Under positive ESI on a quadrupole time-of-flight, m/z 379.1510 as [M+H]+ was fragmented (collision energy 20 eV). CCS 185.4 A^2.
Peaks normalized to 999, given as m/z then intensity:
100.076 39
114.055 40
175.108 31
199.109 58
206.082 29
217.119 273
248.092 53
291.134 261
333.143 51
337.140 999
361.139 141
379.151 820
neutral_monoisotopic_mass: 378.1427. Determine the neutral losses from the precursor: H2O (water) to 361.139, C2H2O (ketene) to 337.140, CH2O2 (formic acid (or H2O + CO)) to 333.143. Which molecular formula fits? C18H22N2O7. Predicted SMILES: CC(=O)N(CC(=O)O)CC1CN(C(=O)Cc2ccc3c(c2)OCO3)CCO1.
